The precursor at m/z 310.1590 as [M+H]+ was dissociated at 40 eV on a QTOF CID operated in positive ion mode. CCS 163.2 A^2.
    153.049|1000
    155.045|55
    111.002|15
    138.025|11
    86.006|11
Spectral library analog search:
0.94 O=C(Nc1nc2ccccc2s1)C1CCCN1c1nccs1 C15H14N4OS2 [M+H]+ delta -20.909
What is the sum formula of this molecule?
C15H23N3O2S
Assigned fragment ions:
153.049 C7H9N2S+
Compound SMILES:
CCN(CC1CCOC1)C(=O)C1CCCN1c1nccs1
